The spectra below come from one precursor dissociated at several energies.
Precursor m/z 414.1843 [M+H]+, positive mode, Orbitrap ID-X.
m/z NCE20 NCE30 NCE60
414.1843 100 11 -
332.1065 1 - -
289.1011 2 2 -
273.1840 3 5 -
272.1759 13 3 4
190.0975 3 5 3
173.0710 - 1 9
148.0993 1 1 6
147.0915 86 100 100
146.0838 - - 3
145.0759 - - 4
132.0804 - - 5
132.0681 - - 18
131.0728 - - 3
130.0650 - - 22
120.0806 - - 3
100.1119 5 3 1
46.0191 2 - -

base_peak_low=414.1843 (C22H28N3O3S+); base_peak_high=147.0915 (C9H11N2+)
Fragments: 272.1759 C16H22N3O+; 147.0915 C9H11N2+; 132.0681 C8H8N2+; 130.0650 C9H8N+
Formula: C22H27N3O3S
Smiles: O=C(Nc1ccc2c(c1)CCCN2S(=O)(=O)c1ccccc1)NC1CCCCC1
